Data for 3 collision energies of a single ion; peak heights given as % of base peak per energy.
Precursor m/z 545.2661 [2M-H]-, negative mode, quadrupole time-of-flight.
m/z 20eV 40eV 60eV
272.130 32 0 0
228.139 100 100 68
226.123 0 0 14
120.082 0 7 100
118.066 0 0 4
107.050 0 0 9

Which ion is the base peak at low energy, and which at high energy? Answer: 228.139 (C15H18NO-) and 120.082 (C8H10N-), respectively.
fragments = 272.130 C16H18NO3-, 228.139 C15H18NO-, 226.123 C15H16NO-, 120.082 C8H10N-
formula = C16H19NO3
smiles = CC(C(=O)O)c1cccc(NC(=O)CC2C=CCC2)c1
